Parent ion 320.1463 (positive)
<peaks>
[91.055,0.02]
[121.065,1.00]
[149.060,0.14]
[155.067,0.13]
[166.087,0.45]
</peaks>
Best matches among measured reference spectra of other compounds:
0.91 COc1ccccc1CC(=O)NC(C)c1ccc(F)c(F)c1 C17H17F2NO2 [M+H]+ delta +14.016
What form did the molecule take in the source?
[M+H]+
Exact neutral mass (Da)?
319.1384
Formula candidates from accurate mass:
C18H19F2NO2 (+2.0 ppm), C12H21N3O7 (+3.4 ppm), C24H17N (+9.2 ppm), C8H23FN5O5P (-9.6 ppm); 39 CHNOPSFCl formulas within 10 ppm
What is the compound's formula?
C18H19F2NO2
Q: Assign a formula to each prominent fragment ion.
166.087 C9H12NO2+; 155.067 C9H9F2+; 149.060 C9H9O2+; 121.065 C8H9O+
Suggested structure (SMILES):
COc1ccccc1CC(=O)NC(C)(C)c1ccc(F)c(F)c1
MS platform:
Bruker timsTOF Pro 2
Collision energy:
20 eV
Collision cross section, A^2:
172.9
